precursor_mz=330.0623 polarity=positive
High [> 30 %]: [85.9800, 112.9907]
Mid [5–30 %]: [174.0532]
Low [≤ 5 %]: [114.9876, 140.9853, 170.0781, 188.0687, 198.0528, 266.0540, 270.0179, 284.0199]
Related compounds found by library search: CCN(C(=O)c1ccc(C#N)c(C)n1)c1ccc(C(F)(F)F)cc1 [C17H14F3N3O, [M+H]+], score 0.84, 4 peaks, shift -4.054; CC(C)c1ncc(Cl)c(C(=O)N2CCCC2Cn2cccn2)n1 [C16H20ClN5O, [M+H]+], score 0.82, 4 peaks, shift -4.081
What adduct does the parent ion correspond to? [M+H]+
What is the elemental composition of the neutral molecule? C14H11ClF3N3O
Annotated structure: CCN(C(=O)c1ncncc1Cl)c1ccc(C(F)(F)F)cc1
Which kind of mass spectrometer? Bruker timsTOF Pro 2
CE: 40 eV
Collision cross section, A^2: 167.5
